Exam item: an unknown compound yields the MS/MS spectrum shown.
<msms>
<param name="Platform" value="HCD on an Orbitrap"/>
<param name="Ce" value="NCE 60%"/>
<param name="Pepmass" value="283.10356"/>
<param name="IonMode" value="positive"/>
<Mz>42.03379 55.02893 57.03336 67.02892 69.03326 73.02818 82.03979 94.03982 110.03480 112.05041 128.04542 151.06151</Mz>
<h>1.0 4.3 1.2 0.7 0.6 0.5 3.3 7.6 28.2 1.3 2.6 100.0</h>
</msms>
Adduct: [M+H]+
Formula: C11H14N4O5
Smiles: O=c1c2ncn(C3OC(CO)C(O)C3O)c2ncn1C
Name: 1-Methylinosine
